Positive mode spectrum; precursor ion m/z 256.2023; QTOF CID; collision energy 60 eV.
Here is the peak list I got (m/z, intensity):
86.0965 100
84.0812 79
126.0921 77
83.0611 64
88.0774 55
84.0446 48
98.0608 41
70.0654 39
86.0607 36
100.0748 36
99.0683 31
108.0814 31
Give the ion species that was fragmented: [M+H]+
Molecular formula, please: C13H25N3O2
What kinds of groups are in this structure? amide; tertiary amine; morpholine
Write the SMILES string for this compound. C=CCNC(=O)C(C)N1CCOC(CN(C)C)C1
